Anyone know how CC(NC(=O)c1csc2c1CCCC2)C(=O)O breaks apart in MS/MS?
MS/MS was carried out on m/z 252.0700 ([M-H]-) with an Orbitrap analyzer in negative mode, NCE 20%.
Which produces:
Tall: 252.0701
Medium: 137.0427	208.0800
